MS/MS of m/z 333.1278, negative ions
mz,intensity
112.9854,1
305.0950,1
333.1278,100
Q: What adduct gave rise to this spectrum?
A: [M-H]-
Q: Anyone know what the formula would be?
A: C17H22N2O3S
Q: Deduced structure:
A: CCOc1ccc(C(C)(C)C)cc1S(=O)(=O)Nc1ccncc1
Q: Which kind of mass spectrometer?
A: Orbitrap ID-X
Q: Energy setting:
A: 20% (normalized)
